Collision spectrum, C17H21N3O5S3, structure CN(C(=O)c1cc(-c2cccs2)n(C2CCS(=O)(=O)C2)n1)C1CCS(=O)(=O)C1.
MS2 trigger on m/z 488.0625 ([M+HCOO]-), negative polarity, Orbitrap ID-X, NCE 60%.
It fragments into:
strong (>30%): 44.9976
medium (5-30%): 149.0166 206.0377
weak (<5%): 65.0138 107.9904
